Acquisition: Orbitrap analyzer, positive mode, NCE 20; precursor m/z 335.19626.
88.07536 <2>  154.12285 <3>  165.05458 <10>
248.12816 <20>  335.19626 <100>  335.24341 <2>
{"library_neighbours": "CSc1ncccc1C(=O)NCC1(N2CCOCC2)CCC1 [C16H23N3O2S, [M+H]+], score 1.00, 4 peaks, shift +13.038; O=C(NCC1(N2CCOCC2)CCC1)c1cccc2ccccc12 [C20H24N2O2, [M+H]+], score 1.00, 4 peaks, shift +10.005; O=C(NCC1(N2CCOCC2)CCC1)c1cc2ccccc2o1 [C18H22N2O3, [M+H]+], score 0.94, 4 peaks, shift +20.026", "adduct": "[M+H]+", "candidate_formulas": "C18H26N2O4 (-0.8 ppm), C11H26N8O2S (-2.9 ppm), C19H27FN2S (+3.2 ppm); 15 CHNOPSFCl formulas within 5 ppm", "formula": "C18H26N2O4", "fragments": "248.12816 C14H18NO3+, 165.05458 C9H9O3+", "smiles": "COc1cc(OC)cc(C(=O)NCC2(N3CCOCC3)CCC2)c1"}
